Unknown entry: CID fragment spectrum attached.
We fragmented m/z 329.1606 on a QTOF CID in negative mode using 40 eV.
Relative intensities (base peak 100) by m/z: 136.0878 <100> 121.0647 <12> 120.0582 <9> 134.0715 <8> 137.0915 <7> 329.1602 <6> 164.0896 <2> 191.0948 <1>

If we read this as [M-H]-, the neutral should be 329.1606 + 1.0073 = 330.1679 Da.
Accurate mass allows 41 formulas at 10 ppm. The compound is C15H21F3N4O (+3.4 ppm, 6 rings plus double bonds).
Product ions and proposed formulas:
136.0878 C7H10N3-, loss of C8H10F3NO
134.0715 C7H8N3-, loss of C8H12F3NO
121.0647 C8H9O-, loss of C7H11F3N4
So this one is 1-methyl-N-{[1-(trifluoromethyl)cyclopentyl]methyl}-4,5,6,7-tetrahydro-1H-1,2,3-benzotriazole-7-carboxamide, C15H21F3N4O, with SMILES Cn1nnc2c1C(C(=O)NCC1(C(F)(F)F)CCCC1)CCC2.
